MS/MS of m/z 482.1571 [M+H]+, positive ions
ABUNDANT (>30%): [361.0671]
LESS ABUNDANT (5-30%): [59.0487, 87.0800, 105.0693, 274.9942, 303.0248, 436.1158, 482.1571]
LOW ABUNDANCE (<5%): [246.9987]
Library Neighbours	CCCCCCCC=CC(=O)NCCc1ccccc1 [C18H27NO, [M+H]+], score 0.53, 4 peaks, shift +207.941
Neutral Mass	481.1494
Candidate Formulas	C25H27N3O3S2 (+0.9 ppm), C16H24F5N3O8 (+3.1 ppm), C15H34ClFN5O3PS2 (-3.1 ppm); 157 CHNOPSFCl formulas within 5 ppm
Formula	C25H27N3O3S2
Precursor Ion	C25H28N3O3S2+
Smiles	CCOCCCn1c(SCC(=O)NCc2ccc(C)cc2)nc2c(sc3ccccc32)c1=O
Instrument	Orbitrap ID-X
Collision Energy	stepped or merged NCE 20/30
